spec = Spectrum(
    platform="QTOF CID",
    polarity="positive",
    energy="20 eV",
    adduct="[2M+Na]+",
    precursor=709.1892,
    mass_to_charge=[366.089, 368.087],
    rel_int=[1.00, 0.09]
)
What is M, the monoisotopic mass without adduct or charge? 343.0991. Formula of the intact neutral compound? C17H17N3O3S.
